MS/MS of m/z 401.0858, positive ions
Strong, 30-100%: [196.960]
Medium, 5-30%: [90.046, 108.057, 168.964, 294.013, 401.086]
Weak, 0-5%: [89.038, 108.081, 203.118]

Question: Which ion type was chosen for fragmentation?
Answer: [M+H]+
Question: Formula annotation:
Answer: C20H21BrN2O2
Question: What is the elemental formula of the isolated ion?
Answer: C20H22BrN2O2+
Question: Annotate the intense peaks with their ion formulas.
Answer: 196.960 C8H6BrO+; 168.964 C7H6Br+; 90.046 C7H6+
Question: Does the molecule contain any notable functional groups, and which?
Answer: amide, benzene ring, pyrrolidine, aryl bromide
Question: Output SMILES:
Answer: Cc1ccc(Br)c(C(=O)N2CCC(C(=O)N(C)c3ccccc3)C2)c1
Question: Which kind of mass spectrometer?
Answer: Orbitrap ID-X
Question: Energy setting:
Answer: stepped or merged NCE 20/30/60
